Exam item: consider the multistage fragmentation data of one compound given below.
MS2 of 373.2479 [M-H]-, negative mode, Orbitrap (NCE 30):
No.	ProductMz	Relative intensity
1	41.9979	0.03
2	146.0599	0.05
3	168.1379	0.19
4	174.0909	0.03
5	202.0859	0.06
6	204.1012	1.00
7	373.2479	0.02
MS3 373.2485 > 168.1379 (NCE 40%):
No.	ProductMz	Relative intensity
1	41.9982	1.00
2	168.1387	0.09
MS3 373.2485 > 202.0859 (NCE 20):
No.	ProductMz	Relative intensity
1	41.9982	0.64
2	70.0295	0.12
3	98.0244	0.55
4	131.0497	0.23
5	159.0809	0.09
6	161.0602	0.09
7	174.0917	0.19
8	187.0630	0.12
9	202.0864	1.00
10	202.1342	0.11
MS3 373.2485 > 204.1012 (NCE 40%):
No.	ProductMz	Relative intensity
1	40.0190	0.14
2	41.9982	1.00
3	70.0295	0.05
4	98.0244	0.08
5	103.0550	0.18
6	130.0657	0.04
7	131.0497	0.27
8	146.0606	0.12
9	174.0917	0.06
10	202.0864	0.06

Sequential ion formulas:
C22H33N2O3- -(C10H21NO)-> C12H12NO2-
FORMULA: C22H34N2O3
SMILES: CC(CO)NC(=O)C(Cc1ccccc1)NC(=O)C1CCC(C(C)C)CC1
